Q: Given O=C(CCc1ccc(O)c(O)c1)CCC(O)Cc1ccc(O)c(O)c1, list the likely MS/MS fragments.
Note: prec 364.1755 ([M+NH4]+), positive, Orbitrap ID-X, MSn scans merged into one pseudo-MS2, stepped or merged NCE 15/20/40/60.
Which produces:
{103.0542, 48};{115.0543, 48};{117.0699, 62};{123.0440, 100};{145.0649, 43};{149.0598, 46};
{163.0755, 88};{329.1386, 40}
